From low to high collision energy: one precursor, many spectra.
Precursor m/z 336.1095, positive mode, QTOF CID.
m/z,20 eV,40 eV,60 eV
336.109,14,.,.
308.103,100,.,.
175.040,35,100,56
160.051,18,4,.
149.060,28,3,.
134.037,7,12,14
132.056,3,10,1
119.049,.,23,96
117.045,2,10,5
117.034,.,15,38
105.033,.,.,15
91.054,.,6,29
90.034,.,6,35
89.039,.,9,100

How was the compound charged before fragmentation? [M+H]+
Peak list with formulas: 175.040 C10H7O3+; 149.060 C9H9O2+; 119.049 C8H7O+; 117.034 C8H5O+; 105.033 C7H5O+; 91.054 C7H7+; 90.034 C6H4N+; 89.039 C7H5+
What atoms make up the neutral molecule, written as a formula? C17H13N5O3
Structural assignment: COc1cccc2cc(C(=O)Nc3cccc(-c4nnn[nH]4)c3)oc12
Name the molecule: 7-methoxy-N-[3-(1H-1,2,3,4-tetrazol-5-yl)phenyl]-1-benzofuran-2-carboxamide
